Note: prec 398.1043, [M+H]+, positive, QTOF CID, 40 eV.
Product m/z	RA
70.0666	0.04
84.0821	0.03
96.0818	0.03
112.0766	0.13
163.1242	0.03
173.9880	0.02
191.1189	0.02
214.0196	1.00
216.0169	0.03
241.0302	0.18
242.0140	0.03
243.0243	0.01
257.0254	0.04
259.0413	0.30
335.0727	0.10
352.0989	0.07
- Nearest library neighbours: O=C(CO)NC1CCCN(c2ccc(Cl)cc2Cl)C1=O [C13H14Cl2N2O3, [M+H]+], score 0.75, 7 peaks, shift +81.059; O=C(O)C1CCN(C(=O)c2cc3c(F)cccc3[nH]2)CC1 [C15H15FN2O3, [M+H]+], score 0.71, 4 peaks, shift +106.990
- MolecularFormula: C18H21Cl2N3O3
- Proposed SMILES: O=C1CCCCC(C(=O)NC2CCCN(c3ccc(Cl)cc3Cl)C2=O)N1
